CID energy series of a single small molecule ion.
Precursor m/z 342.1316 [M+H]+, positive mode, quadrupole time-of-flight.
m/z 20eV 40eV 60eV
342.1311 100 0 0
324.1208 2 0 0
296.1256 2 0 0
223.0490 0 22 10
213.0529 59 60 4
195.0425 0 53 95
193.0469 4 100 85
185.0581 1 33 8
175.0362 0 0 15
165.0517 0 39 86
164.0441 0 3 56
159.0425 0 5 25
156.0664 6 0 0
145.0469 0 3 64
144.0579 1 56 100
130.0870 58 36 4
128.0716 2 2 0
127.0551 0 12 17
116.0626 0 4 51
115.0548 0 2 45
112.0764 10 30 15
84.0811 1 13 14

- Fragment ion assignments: 213.0529 C11H8F3O+; 195.0425 C11H6F3+; 185.0581 C10H8F3+; 159.0425 C8H6F3+; 130.0870 C6H12NO2+; 116.0626 C9H8+; 112.0764 C6H10NO+; 84.0811 C5H10N+
- MolecularFormula: C17H18F3NO3
- Deduced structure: c1ccc(C(F)(F)F)cc1C1CC1C(=O)N1CCC(C(=O)O)CC1
